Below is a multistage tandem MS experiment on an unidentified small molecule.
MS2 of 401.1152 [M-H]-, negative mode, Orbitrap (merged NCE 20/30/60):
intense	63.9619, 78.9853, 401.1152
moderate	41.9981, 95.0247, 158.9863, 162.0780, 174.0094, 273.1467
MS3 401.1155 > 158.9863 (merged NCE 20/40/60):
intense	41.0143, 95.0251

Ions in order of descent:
C18H20F3N2O3S- -(C14H17F3)-> C4H3N2O3S-
FORMULA	C18H21F3N2O3S
SMILES	CC(c1nc(C2(c3cccc(C(F)(F)F)c3)CCCCC2)no1)S(C)(=O)=O
